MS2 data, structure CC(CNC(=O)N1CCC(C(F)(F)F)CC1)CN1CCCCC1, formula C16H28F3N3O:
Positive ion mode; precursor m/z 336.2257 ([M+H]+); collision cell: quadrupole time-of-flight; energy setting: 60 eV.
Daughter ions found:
# Dominant [> 30 %]
97.045,117.052 [C6H7F2+],118.047 [C5H6F2N+],180.064 [C7H9F3NO+]
# Intermediate [5–30 %]
77.021 [C3H3F2+],77.040,86.097 [C5H12N+],98.097 [C6H12N+],137.058 [C6H8F3+],138.054 [C5H7F3N+],154.085 [C6H11F3N+],183.150 [C10H19N2O+]
Ion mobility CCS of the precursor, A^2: 177.7
